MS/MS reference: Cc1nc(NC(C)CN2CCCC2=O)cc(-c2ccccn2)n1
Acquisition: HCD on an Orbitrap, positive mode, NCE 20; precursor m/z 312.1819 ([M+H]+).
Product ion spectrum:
strong (>30%): 312.1819
medium (5-30%): 126.0909
weak (<5%): 187.0974 294.1721
